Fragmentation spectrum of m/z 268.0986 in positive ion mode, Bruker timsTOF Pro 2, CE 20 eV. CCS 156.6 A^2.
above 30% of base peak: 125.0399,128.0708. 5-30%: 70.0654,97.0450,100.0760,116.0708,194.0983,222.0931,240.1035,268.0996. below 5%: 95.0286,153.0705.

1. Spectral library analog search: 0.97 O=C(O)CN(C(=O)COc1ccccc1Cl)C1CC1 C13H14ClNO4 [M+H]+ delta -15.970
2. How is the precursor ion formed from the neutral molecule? [M+H]+
3. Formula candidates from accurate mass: C10H15F2NO5 (-1.9 ppm), C13H14FNO4 (+2.4 ppm), C14H10FN5 (-2.6 ppm), C11H19F2NS2 (-5.1 ppm), C8H17N3O5S (+9.1 ppm); 20 CHNOPSFCl formulas within 10 ppm
4. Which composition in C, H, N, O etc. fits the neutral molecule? C13H14FNO4
5. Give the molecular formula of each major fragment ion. 240.1035 C12H15FNO3+, 222.0931 C12H13FNO2+, 194.0983 C11H13FNO+, 128.0708 C6H10NO2+, 125.0399 C7H6FO+, 116.0708 C5H10NO2+, 97.0450 C6H6F+, 70.0654 C4H8N+
6. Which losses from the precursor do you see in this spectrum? CO (carbon monoxide) to 240.1035, CH2O2 (formic acid (or H2O + CO)) to 222.0931
7. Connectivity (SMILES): O=C(O)CN(C(=O)COc1ccccc1F)C1CC1
8. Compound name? 2-[N-cyclopropyl-2-(2-fluorophenoxy)acetamido]acetic acid
